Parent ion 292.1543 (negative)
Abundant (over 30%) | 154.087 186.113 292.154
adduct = [M-H]-
candidate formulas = C14H25F2NOS (-3.1 ppm), C16H23NO4 (-3.9 ppm), C14H22F3NO2 (+4.5 ppm); 7 CHNOPSFCl formulas within 5 ppm
formula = C16H23NO4
precursor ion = C16H22NO4-
smiles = CCCCCC(=O)NC(Cc1ccc(O)cc1)C(=O)OC
name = Defensamide
instrument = Orbitrap ID-X
collision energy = 15% (normalized)
